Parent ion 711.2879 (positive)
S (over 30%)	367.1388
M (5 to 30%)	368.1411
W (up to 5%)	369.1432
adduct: [2M+Na]+
formula: C17H20N4O4
instrument: Bruker timsTOF Pro 2
collision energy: 20/40/60 eV combined
ccs: 266.8
